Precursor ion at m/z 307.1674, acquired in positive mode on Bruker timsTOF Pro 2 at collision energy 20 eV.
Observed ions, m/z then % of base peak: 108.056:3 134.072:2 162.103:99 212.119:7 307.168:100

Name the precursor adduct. [M+H]+. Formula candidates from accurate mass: C16H22F4O (-1.8 ppm), C17H18N6 (+2.7 ppm), C11H20F2N6O2 (-4.8 ppm), C15H28Cl2N2 (-9.2 ppm); 26 CHNOPSFCl formulas within 10 ppm. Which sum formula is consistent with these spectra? C17H18N6. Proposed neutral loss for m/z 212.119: C4H5N3. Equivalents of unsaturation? 12. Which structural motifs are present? benzene ring; piperidine; pyrimidine. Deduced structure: c1cnc(N2CCCC(Nc3cnc4ccccc4n3)C2)nc1.
